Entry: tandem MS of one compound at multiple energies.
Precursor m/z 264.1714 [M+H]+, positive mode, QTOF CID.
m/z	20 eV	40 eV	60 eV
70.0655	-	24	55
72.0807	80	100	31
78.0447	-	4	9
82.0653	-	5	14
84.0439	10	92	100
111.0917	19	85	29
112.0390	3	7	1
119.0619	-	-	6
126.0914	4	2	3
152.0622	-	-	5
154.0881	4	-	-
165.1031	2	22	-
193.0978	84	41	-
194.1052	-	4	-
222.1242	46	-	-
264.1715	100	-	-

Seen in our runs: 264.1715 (C14H22N3O2+) tops the low-energy scan, 84.0439 (C4H6NO+) tops the high-energy scan.
Predicted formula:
C14H21N3O2
Putative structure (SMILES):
CC(C)N1CC(C(=O)N(CCC#N)C2CC2)CC1=O
